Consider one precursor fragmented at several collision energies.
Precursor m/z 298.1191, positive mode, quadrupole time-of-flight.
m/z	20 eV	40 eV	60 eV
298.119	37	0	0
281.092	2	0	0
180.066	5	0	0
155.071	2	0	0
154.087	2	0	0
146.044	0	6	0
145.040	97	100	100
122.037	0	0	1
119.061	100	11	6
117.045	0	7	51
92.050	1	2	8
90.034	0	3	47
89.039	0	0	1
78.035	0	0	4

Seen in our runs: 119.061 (C7H7N2+) tops the low-energy scan, 145.040 (C8H5N2O+) tops the high-energy scan.
adduct	[M+H]+
formula	C16H15N3O3
smiles	COc1cc(NC(=O)c2cnn3ccccc23)cc(OC)c1
name	N-(3,5-dimethoxyphenyl)pyrazolo[1,5-a]pyridine-3-carboxamide
